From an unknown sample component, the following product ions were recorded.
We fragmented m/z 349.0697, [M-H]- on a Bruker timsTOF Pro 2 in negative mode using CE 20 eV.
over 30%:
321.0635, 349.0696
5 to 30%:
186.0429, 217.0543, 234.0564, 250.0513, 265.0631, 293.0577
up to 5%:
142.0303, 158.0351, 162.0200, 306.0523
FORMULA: C16H10N6O4
SMILES: O=C(Nc1cccc(-c2nnn[nH]2)c1)c1cc2cc([N+](=O)[O-])ccc2o1
